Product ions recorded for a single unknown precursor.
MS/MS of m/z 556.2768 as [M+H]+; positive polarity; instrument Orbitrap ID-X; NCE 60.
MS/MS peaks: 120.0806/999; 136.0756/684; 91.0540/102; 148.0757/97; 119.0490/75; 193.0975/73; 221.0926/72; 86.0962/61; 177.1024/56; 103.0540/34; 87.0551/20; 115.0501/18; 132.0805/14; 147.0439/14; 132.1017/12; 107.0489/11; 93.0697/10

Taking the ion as [M+H]+, the neutral mass is 556.2768 - 1.0073 = 555.2695 Da.
157 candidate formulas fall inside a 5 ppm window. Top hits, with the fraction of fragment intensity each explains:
C27H43FN3O4PS -0.1 ppm, 100%
C19H39FN9O7P +0.2 ppm, 100%
C28H37N5O7 +0.4 ppm, 100%
C26H39F2N5O4S +0.8 ppm, 100%
C23H40F3N5O5S -1.3 ppm, 100%
Tie-break: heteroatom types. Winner C28H37N5O7 (+0.4 ppm, RDBE 13); runner-up C19H39FN9O7P needs more element kinds.
Observed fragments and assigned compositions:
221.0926 C11H13N2O3+, loss of C17H25N3O4
193.0975 C10H13N2O2+, loss of C18H25N3O5
177.1024 C10H13N2O+, loss of C18H25N3O6
148.0757 C9H10NO+, loss of C19H28N4O6
136.0756 C8H10NO+, loss of C20H28N4O6; tyrosine immonium
120.0806 C8H10N+, loss of C20H28N4O7; phenylalanine immonium
119.0490 C8H7O+, loss of C20H31N5O6
91.0540 C7H7+, loss of C21H31N5O7; benzyl/tropylium
86.0962 C5H12N+, loss of C23H26N4O7; leucine/isoleucine immonium
Result: Leu-enkephalin | C28H37N5O7 | CC(C)CC(NC(=O)C(Cc1ccccc1)NC(=O)CNC(=O)CNC(=O)C(N)Cc1ccc(O)cc1)C(=O)O
Pathway/superclass/class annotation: Amino acids and Peptides; Small peptides
Isolated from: Mytilus edulis
